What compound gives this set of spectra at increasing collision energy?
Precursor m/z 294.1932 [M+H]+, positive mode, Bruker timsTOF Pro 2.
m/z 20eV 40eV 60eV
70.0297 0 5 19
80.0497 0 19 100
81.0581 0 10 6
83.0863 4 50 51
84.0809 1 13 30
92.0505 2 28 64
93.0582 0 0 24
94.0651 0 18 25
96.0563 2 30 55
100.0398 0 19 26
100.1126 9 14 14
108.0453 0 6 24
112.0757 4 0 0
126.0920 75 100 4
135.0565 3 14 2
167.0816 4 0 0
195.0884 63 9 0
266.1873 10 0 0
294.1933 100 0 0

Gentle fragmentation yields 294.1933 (C14H24N5O2+) as the main ion, while stronger fragmentation makes 80.0497 (C5H6N+) the main ion.
Q: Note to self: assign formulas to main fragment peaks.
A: 195.0884 C8H11N4O2+; 135.0565 C7H7N2O+; 126.0920 C7H12NO+; 108.0453 C6H6NO+; 100.1126 C6H14N+; 100.0398 C4H6NO2+; 96.0563 C4H6N3+; 94.0651 C6H8N+
Q: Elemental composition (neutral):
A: C14H23N5O2
Q: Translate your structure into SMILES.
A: N1(C(=O)N2CC(OC)C(c3c[nH]nn3)C2)CCC(C)CC1
